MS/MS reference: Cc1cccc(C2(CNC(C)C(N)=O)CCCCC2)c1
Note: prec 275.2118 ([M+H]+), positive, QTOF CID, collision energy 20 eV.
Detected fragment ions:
81.070: 25 [C6H9+]
89.071: 560 [C3H9N2O+]
95.086: 76 [C7H11+]
105.070: 999 [C8H9+]
187.149: 125 [C14H19+]
230.191: 313 [C16H24N+]
275.213: 635 [C17H27N2O+]
CCS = 169.7
